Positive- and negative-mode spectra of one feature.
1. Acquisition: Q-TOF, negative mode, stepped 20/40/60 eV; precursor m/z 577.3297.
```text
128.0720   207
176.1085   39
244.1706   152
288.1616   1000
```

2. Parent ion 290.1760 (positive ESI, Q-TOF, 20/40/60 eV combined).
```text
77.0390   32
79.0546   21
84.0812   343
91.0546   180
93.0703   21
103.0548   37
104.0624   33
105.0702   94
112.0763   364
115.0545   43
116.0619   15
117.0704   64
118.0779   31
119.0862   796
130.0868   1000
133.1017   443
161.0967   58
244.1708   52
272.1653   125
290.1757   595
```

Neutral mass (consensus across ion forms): 289.1685 from 577.3297 as [2M-H]-, 289.1687 from 290.1760 as [M+H]+
1. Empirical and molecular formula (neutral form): C17H23NO3
2. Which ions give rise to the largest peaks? from the [M+H]+ precursor, 133.1017 C10H13+, 130.0868 C6H12NO2+, 119.0862 C9H11+, 112.0763 C6H10NO+, 84.0812 C5H10N+
3. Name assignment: 1-[3-(3,5-dimethylphenyl)propanoyl]piperidine-3-carboxylic acid
4. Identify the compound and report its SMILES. C1CC(C(=O)O)CN(C(=O)CCc2cc(C)cc(C)c2)C1
